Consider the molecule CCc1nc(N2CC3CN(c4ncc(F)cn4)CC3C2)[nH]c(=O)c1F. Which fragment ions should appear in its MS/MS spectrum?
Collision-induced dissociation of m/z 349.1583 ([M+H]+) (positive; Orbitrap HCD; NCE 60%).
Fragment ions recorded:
Large, >30% at m/z 140.0617 [C6H7FN3+]; 126.0460 [C5H5FN3+]; 170.0724 [C7H9FN3O+]; 184.0880 [C8H11FN3O+].
Medium, 5-30% at m/z 44.0495 [C2H6N+]; 141.0457 [C6H6FN2O+]; 192.0931 [C10H11FN3+]; 128.0505; 176.0619 [C9H7FN3+]; 114.0461 [C4H5FN3+]; 178.0775 [C9H9FN3+]; 143.0614 [C6H8FN2O+]; 236.1194 [C12H15FN3O+]; 67.0541 [C5H7+]; 158.0723 [C6H9FN3O+]; 79.0541 [C6H7+].
